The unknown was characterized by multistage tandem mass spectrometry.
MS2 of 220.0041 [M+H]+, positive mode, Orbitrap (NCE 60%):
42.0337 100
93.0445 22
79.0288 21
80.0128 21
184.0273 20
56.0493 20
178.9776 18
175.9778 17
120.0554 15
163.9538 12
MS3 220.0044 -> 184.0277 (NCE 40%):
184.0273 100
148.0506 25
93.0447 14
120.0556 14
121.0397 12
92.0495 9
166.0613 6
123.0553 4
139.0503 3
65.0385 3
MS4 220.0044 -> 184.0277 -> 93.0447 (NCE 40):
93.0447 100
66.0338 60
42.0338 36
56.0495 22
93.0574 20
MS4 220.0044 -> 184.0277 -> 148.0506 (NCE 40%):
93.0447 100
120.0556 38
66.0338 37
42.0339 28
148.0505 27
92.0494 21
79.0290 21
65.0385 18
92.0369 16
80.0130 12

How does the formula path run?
C7H8Cl2N3O+ -(ClH)-> C7H7ClN3O+ -(ClH)-> C7H6N3O+
1. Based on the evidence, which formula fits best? C7H7Cl2N3O
2. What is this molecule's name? 5,8-DICHLORO-3,4-DIHYDRO-4-METHYL-2H-PYRIDAZINO[4,5-B][1,4]OXAZINE
3. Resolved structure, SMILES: CN1CCOc2c(Cl)nnc(Cl)c21
